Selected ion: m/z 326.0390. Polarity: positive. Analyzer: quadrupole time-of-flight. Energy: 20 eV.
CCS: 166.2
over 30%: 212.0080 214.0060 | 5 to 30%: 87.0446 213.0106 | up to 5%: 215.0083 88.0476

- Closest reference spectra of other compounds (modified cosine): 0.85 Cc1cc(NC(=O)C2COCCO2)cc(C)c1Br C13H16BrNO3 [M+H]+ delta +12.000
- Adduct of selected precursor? [M+H]+
- Computed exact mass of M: 325.0314
- Neutral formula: C14H16BrNO3
- Main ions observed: 212.0080 C9H11BrN+, 87.0446 C4H7O2+
- Structure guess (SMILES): O=C(NC1(c2cccc(Br)c2)CC1)C1COCCO1
